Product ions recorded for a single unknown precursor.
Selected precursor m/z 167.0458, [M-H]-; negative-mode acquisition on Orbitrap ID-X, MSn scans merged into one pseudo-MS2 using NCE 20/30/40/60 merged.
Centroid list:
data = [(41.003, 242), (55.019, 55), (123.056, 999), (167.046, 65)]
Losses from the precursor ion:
CO2 (carbon dioxide) to 123.056
Deduce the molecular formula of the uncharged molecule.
C7H8N2O3
Connectivity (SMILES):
Cc1n[nH]c(=O)c(C(=O)O)c1C
